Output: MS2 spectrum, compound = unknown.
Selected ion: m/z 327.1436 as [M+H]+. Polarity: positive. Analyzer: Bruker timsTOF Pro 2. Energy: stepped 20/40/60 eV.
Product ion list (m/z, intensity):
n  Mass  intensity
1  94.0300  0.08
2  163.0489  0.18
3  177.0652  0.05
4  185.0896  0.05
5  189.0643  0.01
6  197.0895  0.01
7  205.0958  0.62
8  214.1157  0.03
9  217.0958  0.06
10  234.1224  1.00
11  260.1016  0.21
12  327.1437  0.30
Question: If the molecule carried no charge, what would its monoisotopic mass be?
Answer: 326.1354
Question: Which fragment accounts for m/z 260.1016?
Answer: C11H13F3N3O+
Question: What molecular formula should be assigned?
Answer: C15H17F3N4O
Question: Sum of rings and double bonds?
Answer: 8
Question: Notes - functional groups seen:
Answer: amide, piperidine, imidazole, trifluoromethyl
Question: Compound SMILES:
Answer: Cn1cc(C(F)(F)F)nc1C1CCCN(C(=O)c2ccc[nH]2)C1
